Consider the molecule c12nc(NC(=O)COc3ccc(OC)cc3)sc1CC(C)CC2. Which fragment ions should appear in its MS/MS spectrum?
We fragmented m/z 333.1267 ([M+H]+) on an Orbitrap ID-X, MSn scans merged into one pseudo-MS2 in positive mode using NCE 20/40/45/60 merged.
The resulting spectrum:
ABUNDANT, above 30% of base peak: 126.025; 127.032; 168.072; 169.080; 181.079; 195.059; 333.127. LESS ABUNDANT, 5-30%: 57.987.
